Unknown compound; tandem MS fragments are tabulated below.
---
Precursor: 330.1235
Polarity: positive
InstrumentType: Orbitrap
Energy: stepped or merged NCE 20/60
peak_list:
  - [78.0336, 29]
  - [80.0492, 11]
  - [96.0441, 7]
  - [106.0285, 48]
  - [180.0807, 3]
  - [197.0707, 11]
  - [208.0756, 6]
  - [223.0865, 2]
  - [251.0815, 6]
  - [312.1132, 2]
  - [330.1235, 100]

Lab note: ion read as [M+H]+, so M = 330.1235 - 1.0073 = 329.1162 Da.
Q: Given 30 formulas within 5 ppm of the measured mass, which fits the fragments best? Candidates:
C10H13F2N9O2 +0.6 ppm, 100%
C20H15N3O2 -0.6 ppm, 100%
C11H17FN7O2P -1.0 ppm, 100%
C17H16FN3O3 -4.1 ppm, 98%
Rather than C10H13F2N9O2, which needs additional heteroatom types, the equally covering C20H15N3O2 is selected (-0.6 ppm, RDBE 15).
Identify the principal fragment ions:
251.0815 C15H11N2O2+, loss of C5H5N
208.0756 C14H10NO+, loss of C6H6N2O
197.0707 C12H9N2O+, loss of C8H7NO
180.0807 C13H10N+, loss of C7H6N2O2
106.0285 C6H4NO+, loss of C14H12N2O
80.0492 C5H6N+, loss of C15H10N2O2
78.0336 C5H4N+, loss of C15H12N2O2
Pretty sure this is N-[4-(1-oxo-1,3-dihydro-2H-isoindol-2-yl)phenyl]nicotinamide, C20H15N3O2, SMILES c1ccncc1C(=O)Nc1ccc(N2Cc3ccccc3C2=O)cc1.
